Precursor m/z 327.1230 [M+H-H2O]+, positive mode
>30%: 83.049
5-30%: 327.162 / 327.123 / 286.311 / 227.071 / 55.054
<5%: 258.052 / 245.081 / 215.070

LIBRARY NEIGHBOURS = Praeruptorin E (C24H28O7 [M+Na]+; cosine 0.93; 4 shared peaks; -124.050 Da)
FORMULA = C19H20O6
NP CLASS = Shikimates and Phenylpropanoids; Coumarins
SMILES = CC=C(C)C(=O)OC1c2c(ccc3ccc(=O)oc23)OC(C)(C)C1O
NAME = Qianhucoumarin A
MAIN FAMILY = Apiaceae
INSTRUMENT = Orbitrap ID-X
COLLISION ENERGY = 20% (normalized)
